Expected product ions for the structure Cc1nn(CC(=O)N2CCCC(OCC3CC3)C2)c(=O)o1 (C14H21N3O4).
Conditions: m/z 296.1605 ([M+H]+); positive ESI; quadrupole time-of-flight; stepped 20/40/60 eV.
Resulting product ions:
large, over 30%:
84.0811 [C5H10N+] 224.1036 [C10H14N3O3+] 242.1140 [C10H16N3O4+]
medium, 5 to 30%:
96.0812 [C6H10N+] 113.0350 [C4H5N2O2+] 137.0715 155.0823 170.0566 [C6H8N3O3+] 183.0771 [C8H11N2O3+] 198.1245 [C9H16N3O2+] 296.1608 [C14H22N3O4+]
small, up to 5%:
82.0655 [C5H8N+] 157.0981 158.0567 [C5H8N3O3+] 165.0663 180.1143 [C9H14N3O+]
